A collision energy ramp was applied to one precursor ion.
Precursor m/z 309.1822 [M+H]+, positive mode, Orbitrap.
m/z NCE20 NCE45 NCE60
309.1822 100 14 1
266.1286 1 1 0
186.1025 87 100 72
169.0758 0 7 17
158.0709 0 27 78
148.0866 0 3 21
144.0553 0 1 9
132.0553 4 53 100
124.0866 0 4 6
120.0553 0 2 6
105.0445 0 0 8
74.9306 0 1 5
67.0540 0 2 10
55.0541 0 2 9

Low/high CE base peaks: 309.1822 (C17H21N6+) / 132.0553 (C7H6N3+).
Q: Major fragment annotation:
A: 186.1025 C11H12N3+, 169.0758 C11H9N2+, 158.0709 C9H8N3+, 148.0866 C8H10N3+, 132.0553 C7H6N3+
Q: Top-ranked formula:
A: C17H20N6
Q: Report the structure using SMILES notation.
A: C1CCC(N(C)c2ncc(C)cn2)CN1c1ncccc1C#N
Q: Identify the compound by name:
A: 2-{3-[methyl(5-methylpyrimidin-2-yl)amino]piperidin-1-yl}pyridine-3-carbonitrile
